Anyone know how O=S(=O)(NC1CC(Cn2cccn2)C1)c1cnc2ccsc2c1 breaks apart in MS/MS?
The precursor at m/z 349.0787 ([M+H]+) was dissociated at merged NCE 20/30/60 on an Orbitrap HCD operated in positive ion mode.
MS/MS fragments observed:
65.0384  10 <C5H5+>,
67.0541  84 <C5H7+>,
69.0446  41 <C3H5N2+>,
81.0445  32 <C4H5N2+>,
82.0650  8 <C5H8N+>,
134.0059  43 <C7H4NS+>,
135.0137  9 <C7H5NS+>,
135.0916  97 <C8H11N2+>,
150.1024  5 <C8H12N3+>,
152.0165  53,
162.0121  8,
197.9677  31 <C7H4NO2S2+>,
214.9944  23 <C7H7N2O2S2+>,
226.9943  5 <C8H7N2O2S2+>,
281.0414  14 <C12H13N2O2S2+>,
349.0781  100 <C15H17N4O2S2+>
